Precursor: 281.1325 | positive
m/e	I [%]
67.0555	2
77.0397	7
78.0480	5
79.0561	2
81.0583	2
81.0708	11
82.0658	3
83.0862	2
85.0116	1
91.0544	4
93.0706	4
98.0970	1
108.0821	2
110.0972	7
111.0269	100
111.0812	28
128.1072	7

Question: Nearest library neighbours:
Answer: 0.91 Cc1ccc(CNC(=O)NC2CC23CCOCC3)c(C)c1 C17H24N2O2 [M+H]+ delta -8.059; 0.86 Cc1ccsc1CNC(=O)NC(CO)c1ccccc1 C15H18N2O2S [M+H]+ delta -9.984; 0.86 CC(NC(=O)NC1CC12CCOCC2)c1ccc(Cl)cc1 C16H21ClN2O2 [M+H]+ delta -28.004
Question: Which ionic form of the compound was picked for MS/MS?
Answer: [M+H]+
Question: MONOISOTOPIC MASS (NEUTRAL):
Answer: 280.1245
Question: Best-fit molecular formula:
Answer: C14H20N2O2S
Question: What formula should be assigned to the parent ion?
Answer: C14H21N2O2S+
Question: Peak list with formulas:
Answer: 111.0812 C7H11O+; 111.0269 C6H7S+; 81.0708 C6H9+
Question: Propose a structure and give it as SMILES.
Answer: Cc1csc(CNC(=O)NC2CC23CCOCC3)c1
Question: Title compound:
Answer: 1-[(4-methylthiophen-2-yl)methyl]-3-{6-oxaspiro[2.5]octan-1-yl}urea
Question: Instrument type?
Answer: Bruker timsTOF Pro 2
Question: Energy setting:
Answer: 40 eV
Question: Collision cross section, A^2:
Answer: 162.2
